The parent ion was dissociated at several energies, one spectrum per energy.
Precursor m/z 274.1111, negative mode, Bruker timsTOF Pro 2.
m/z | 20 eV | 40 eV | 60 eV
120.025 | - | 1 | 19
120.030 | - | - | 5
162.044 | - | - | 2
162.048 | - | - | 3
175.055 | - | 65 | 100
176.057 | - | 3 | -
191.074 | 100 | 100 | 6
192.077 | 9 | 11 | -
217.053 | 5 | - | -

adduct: [M-H]-
formula: C13H14FN5O
smiles: C=CCNC(=O)NCc1nc(-c2ccc(F)cc2)n[nH]1
name: 1-{[3-(4-fluorophenyl)-1H-1,2,4-triazol-5-yl]methyl}-3-(prop-2-en-1-yl)urea
